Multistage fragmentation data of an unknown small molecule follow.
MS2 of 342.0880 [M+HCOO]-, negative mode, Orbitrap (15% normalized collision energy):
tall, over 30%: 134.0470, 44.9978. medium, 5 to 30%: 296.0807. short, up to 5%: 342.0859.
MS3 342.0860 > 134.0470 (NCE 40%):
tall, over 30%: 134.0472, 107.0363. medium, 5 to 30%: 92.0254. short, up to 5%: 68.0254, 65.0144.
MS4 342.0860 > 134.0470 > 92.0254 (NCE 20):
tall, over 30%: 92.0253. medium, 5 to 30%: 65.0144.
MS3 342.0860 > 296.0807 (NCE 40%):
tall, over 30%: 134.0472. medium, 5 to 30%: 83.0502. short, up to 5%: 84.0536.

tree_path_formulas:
C12H16N5O5S- -(C7H12O5S)-> C5H4N5- -(CH2N2)-> C4H2N3-
C12H16N5O5S- -(CH2O2)-> C11H14N5O3S-
{"formula": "C11H15N5O3S", "class": "5-deoxyribonucleosides / 5-deoxy-5-thionucleosides", "np_class": "Carbohydrates > Nucleosides > Purine nucleos(t)ides", "smiles": "CSCC1OC(n2cnc3c(N)ncnc32)C(O)C1O", "name": "2-(6-aminopurin-9-yl)-5-(methylsulfanylmethyl)oxolane-3,4-diol"}
